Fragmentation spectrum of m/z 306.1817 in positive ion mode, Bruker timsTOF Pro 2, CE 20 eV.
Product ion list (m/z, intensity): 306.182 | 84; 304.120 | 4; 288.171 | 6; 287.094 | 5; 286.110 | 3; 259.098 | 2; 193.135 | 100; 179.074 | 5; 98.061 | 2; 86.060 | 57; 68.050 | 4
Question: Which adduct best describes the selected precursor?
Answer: [M+H]+
Question: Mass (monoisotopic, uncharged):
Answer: 305.1739
Question: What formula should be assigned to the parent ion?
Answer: C16H24N3O3+
Question: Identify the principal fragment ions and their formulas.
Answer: 288.171 C16H22N3O2+, 193.135 C11H17N2O+, 86.060 C4H8NO+
Question: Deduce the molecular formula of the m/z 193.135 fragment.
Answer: C11H17N2O+
Question: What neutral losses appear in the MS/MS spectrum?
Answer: H2O (water) to 288.171
Question: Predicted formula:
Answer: C16H23N3O3
Question: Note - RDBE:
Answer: 7
Question: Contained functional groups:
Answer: amide, alcohol, methoxy, secondary amine, aniline nitrogen, benzene ring, piperazine
Question: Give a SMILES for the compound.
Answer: COc1cccc(N2CCN(C(=O)C3CC(O)CN3)CC2)c1
Question: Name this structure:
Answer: 5-[4-(3-methoxyphenyl)piperazine-1-carbonyl]pyrrolidin-3-ol
